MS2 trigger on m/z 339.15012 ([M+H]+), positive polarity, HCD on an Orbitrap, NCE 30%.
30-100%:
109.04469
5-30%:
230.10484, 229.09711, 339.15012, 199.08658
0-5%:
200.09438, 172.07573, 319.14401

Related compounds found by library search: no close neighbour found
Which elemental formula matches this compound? C20H19FN2O2
In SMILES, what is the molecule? Fc1ccc(COc2cccc3ccc(N4CCOCC4)nc23)cc1
